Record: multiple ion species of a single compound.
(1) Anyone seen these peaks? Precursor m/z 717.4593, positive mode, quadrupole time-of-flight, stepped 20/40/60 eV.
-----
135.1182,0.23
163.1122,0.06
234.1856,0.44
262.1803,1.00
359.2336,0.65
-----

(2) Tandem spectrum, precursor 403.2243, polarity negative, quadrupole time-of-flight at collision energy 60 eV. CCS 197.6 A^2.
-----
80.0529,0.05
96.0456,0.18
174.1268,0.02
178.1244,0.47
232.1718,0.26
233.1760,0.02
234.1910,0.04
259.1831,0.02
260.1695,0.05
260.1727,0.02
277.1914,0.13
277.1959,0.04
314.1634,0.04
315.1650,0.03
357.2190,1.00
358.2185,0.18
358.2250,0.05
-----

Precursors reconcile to 358.2260 from 717.4593 as [2M+H]+, 358.2261 from 403.2243 as [M+HCOO]-.
1. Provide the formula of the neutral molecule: C21H30N2O3
2. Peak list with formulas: from the [2M+H]+ precursor, 359.2336 C21H31N2O3+, 262.1803 C16H24NO2+, 234.1856 C15H24NO+, 163.1122 C11H15O+, 135.1182 C10H15+
3. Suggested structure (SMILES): C(=O)(NC(C(=O)NCc1ccoc1)C(C)C)C12CC3CC(CC(C3)C1)C2
